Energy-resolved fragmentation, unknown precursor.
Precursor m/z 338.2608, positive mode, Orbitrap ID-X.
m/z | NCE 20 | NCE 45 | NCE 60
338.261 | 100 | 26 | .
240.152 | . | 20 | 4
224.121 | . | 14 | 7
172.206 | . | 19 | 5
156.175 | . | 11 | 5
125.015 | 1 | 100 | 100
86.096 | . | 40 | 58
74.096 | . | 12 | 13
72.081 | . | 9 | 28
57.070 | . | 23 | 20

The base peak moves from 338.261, C21H37ClN+, at the lowest energy to 125.015, C7H6Cl+, at the highest.
ADDUCT	[M]+
FORMULA	C21H37ClN+
NAME	Clofilium
SMILES	C(CCCC)CC[N+](CC)(CC)CCCCc1ccc(Cl)cc1
